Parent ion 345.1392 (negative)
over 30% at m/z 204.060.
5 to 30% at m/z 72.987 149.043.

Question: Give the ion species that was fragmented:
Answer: [M-H]-
Question: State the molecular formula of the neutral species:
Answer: C17H22N4O2S
Question: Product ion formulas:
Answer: 204.060 C10H10N3S-
Question: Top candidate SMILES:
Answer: Cc1cc(C)cc(-c2nnc(NC(=O)NCC3CCC(O)C3)s2)c1
Question: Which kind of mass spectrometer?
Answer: Bruker timsTOF Pro 2
Question: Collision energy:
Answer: 40 eV
Question: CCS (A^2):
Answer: 205.3
